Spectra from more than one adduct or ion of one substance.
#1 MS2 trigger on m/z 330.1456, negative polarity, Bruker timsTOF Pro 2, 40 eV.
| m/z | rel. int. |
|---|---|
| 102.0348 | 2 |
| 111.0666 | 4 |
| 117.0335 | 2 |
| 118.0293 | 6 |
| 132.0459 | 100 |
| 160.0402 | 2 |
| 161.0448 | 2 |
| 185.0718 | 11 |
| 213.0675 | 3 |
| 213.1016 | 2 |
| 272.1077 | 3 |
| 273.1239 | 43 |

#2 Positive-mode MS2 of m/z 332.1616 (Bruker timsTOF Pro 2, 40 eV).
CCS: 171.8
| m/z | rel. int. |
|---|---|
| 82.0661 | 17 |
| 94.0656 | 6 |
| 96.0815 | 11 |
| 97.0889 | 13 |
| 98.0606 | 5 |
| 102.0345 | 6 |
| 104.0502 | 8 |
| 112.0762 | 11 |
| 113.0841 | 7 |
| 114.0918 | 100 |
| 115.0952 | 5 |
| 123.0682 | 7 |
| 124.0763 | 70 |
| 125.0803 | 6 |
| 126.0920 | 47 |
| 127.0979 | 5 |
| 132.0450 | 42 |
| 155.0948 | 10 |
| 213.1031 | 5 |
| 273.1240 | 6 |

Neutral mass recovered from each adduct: 331.1529 from 330.1456 as [M-H]-; 331.1543 from 332.1616 as [M+H]+.
Q: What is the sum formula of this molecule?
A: C17H21N3O4
Q: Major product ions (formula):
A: from the [M-H]- precursor, 273.1239 C15H17N2O3-; 185.0718 C11H9N2O-; 132.0459 C8H6NO-; 118.0293 C7H4NO-
Q: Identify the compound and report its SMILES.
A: CNC(=O)C1(COC)CCCN1C(=O)COc1ccccc1C#N
Q: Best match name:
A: 1-[2-(2-cyanophenoxy)acetyl]-2-(methoxymethyl)-N-methylpyrrolidine-2-carboxamide
